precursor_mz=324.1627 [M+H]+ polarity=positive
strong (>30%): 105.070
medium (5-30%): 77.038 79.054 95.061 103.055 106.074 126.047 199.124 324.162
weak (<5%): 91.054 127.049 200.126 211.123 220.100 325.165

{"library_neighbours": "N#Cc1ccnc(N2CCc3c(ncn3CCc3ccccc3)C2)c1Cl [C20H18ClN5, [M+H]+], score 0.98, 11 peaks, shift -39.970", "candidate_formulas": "C18H18FN5 (+2.5 ppm), C10H19F6N5 (+3.0 ppm), C10H22FN7O2S (+4.5 ppm), C15H24F3NOS (+7.3 ppm), C13H27ClN3O2P (+7.7 ppm); 28 CHNOPSFCl formulas within 10 ppm", "formula": "C18H18FN5", "precursor_ion": "C18H19FN5+", "fragments": "199.124 C13H15N2+; 126.047 C5H5FN3+; 105.070 C8H9+; 103.055 C8H7+; 95.061 C5H7N2+; 79.054 C6H7+; 77.038 C6H5+", "diagnostic_ions": "77.038 = phenyl", "smiles": "Fc1cnc(N2CCc3c(ncn3CCc3ccccc3)C2)nc1", "instrument": "Bruker timsTOF Pro 2", "collision_energy": "40 eV", "ccs": "173.6"}
